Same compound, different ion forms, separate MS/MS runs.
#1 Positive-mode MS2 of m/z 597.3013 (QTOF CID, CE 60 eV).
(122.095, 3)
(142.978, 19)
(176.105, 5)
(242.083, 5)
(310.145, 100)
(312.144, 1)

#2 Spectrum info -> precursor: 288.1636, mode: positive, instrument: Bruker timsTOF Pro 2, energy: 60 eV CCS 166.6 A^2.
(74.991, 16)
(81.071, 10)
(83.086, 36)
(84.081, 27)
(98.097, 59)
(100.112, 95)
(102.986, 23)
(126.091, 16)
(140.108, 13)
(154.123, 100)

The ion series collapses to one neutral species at 287.1560 from 597.3013 as [2M+Na]+, 287.1563 from 288.1636 as [M+H]+.
Question: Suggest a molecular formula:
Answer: C14H25NO3S
Question: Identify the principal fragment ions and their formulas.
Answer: from the [2M+Na]+ precursor, 310.145 C14H25NNaO3S+; 242.083 C9H17NNaO3S+; 176.105 C9H15NNaO+; 142.978 C3H4NaO3S+
Question: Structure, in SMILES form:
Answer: CC1CCCN(C(=O)CCS(=O)(=O)C2CCCC2)C1
